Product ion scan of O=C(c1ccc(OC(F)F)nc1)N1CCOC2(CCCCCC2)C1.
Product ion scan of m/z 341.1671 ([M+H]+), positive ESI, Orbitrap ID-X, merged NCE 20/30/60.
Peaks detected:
over 30%: 67.054 [C5H7+], 109.101 [C8H13+], 122.023 [C6H4NO2+], 172.020 [C7H4F2NO2+], 216.047 [C9H8F2NO3+], 341.167 [C17H23F2N2O3+]
5 to 30%: 44.049 [C2H6N+], 70.028 [C3H4NO+], 81.070 [C6H9+], 113.096 [C7H13O+], 152.143 [C10H18N+], 166.050, 174.035, 196.133 [C11H18NO2+], 233.073 [C9H11F2N2O3+], 291.170 [C16H23N2O3+]
